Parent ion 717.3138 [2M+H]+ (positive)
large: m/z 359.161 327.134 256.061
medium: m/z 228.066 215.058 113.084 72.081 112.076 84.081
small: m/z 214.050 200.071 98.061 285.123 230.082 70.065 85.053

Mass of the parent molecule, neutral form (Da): 358.1529. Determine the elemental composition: C19H22N2O5. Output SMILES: C1CCCN1C(=O)COc1cccc(NC(=O)c2ccc(COC)o2)c1. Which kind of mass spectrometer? Bruker timsTOF Pro 2. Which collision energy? 20/40/60 eV combined. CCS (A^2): 254.6.
